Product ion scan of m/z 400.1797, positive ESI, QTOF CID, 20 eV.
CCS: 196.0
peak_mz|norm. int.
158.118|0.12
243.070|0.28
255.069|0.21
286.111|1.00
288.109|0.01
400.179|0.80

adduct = [M+H]+
formula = C22H26ClN3O2
fragments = 286.111 C16H17ClN3+; 255.069 C15H12ClN2+; 243.070 C14H12ClN2+; 158.118 C8H16NO2+
groups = alcohol, tertiary amine, benzene ring, imidazole, aryl chloride
name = (4-{[(1-benzyl-5-chloro-1H-1,3-benzodiazol-2-yl)methyl](methyl)amino}oxan-4-yl)methanol
smiles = CN(Cc1nc2cc(Cl)ccc2n1Cc1ccccc1)C1(CO)CCOCC1
